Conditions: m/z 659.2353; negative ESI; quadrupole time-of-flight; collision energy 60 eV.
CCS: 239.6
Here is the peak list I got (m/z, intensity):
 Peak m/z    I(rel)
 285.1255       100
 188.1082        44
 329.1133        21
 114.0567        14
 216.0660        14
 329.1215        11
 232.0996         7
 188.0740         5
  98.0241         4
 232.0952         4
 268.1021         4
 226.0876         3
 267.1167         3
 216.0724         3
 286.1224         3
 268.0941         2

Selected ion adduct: [2M-H]-. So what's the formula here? C17H18N2O5. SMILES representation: O=C1CC(Cc2ccc(C(=O)N3CCCC3C(=O)O)cc2)C(=O)N1.
